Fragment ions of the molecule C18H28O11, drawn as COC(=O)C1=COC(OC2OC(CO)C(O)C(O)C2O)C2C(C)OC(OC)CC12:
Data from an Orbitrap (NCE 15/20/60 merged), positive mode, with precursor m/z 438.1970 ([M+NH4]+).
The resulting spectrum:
mz,intensity
227.0918,100
195.0653,28
139.0389,18
149.0596,12
183.0654,11
209.0811,9
109.0282,6
95.0489,6
155.0336,6
141.0546,4
123.0438,4
81.0332,4
121.0646,4
71.0489,4
239.1494,3
177.0550,3
181.0863,3
167.0704,3
125.0229,2
